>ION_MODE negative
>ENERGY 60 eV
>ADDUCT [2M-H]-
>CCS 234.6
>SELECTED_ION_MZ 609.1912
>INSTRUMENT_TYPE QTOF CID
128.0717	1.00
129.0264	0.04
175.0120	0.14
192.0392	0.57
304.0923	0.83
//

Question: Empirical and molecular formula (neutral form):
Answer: C12H14F3N3O3
Question: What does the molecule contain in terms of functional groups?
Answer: carboxylic acid; amide; pyrazole; trifluoromethyl
Question: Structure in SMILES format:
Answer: O=C(Cn1ccc(C(F)(F)F)n1)NC1CCCC1C(=O)O
Question: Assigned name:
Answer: rac-(1R,2S)-2-{2-[3-(trifluoromethyl)-1H-pyrazol-1-yl]acetamido}cyclopentane-1-carboxylic acid
